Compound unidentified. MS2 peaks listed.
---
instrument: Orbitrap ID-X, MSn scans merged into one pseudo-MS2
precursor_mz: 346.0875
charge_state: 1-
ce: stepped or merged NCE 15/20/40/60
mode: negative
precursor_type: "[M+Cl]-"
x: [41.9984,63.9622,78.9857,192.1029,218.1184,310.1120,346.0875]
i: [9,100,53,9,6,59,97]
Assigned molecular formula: C15H21NO4S
Top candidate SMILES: CCCCOc1ccc(C(=O)NC2CCS(=O)(=O)C2)cc1
